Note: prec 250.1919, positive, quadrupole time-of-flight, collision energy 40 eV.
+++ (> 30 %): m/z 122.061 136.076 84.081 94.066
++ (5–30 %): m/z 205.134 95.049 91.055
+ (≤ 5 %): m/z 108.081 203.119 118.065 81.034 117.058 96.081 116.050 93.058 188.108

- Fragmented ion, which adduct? [M+H]+
- Neutral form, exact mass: 249.1841
- What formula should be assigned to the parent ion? C14H24N3O+
- Neutral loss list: C2H7N (dimethylamine or ethylamine) to 205.134
- Any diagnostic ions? 84.081 = tetrahydropyridinium (piperidine type)
- Chemical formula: C14H23N3O
- What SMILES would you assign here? Cc1ccc(O)c(CN2CCCC(N(C)C)C2)n1
